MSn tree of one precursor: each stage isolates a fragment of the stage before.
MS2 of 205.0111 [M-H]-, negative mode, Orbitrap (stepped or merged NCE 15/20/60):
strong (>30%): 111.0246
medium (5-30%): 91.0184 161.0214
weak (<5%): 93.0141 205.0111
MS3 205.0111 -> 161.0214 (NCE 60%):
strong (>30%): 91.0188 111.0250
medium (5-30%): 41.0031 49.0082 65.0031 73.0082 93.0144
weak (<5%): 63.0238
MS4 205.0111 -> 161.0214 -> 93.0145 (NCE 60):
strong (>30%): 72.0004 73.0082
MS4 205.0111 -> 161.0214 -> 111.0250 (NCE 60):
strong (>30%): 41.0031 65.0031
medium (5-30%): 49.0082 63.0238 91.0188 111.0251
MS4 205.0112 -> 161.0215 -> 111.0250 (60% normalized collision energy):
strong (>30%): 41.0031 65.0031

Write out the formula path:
C8H4F3O3- -(CO2)-> C7H4F3O- -(CH2F2O)-> C6H2F-
C8H4F3O3- -(CO2)-> C7H4F3O- -(CF2)-> C6H4FO-
C8H4F3O3- -(CO2)-> C7H4F3O- -(CF2)-> C6H4FO-
Composition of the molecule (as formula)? C8H5F3O3
What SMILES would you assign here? c1cc(C(=O)O)c(OC(F)F)cc1F
Best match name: 2-(difluoromethoxy)-4-fluorobenzoic acid
